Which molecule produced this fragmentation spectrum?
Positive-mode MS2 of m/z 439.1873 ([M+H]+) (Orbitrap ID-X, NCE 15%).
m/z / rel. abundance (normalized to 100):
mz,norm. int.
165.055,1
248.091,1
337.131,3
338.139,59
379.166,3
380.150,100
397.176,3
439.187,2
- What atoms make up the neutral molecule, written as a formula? C24H26N2O6
- What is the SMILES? COc1cc(CC(=CNC(C)=O)N(CC(=O)Cc2ccccc2)C(C)=O)cc2c1OCO2
- What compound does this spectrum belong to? Brasiliamide A
